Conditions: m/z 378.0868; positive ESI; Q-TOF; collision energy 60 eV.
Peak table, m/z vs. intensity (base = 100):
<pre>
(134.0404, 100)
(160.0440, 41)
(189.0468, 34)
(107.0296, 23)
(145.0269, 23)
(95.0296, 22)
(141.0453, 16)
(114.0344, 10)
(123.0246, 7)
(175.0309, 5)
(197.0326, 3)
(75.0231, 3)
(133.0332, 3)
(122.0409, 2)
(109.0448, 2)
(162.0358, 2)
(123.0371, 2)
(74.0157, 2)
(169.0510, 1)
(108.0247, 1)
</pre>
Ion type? [M+H]+
Predicted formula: C18H11F4N3O2
Annotated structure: O=C(Nc1ccccc1C(F)(F)F)c1nn(-c2ccc(F)cc2)ccc1=O
